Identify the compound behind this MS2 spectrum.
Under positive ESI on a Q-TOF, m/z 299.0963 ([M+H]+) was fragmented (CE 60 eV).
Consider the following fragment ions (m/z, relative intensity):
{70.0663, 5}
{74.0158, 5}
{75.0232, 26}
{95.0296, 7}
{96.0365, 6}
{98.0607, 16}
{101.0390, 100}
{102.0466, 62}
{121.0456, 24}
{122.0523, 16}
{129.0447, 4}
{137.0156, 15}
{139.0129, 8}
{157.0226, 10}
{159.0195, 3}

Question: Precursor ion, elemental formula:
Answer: C14H17ClFN2O2+
Question: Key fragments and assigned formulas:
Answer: 122.0523 C8H7F+; 121.0456 C8H6F+; 102.0466 C8H6+; 101.0390 C8H5+; 75.0232 C6H3+
Question: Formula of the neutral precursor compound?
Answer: C14H16ClFN2O2
Question: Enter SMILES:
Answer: CC(NC(=O)C1CCCC(=O)N1)c1cc(Cl)ccc1F
